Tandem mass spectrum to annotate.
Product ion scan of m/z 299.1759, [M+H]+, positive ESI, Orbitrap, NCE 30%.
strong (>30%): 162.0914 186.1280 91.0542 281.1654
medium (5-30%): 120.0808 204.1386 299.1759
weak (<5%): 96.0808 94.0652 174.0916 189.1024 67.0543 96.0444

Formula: C18H22N2O2
Groups: alcohol; tertiary amine; benzene ring; pyridine; piperidine
Smiles: O=c1ccccn1CC1(O)CCN(Cc2ccccc2)CC1
